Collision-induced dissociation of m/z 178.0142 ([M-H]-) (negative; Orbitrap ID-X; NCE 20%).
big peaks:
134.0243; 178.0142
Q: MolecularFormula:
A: C8H5NO4
Q: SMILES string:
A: O=C(O)c1cccc2[nH]c(=O)oc12
